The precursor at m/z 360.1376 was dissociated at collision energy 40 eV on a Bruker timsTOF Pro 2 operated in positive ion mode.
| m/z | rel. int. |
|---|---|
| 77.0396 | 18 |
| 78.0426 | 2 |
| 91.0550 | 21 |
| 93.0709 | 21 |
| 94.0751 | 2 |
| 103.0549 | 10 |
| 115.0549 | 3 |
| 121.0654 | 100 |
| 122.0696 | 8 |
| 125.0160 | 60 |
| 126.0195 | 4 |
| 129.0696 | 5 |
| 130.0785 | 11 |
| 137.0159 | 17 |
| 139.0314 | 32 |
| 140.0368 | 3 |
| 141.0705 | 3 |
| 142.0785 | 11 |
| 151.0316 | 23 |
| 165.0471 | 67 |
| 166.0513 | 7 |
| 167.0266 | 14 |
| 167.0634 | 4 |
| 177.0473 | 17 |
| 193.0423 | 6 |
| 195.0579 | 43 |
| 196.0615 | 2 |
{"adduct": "[M+H]+", "formula": "C20H22ClNO3", "groups": "amide, benzene ring, furan, aryl chloride", "smiles": "O=C(N1CCCc2occc2C1)C1(c2ccc(Cl)cc2)CCOCC1", "name": "5-[4-(4-chlorophenyl)oxane-4-carbonyl]-4H,5H,6H,7H,8H-furo[3,2-c]azepine"}
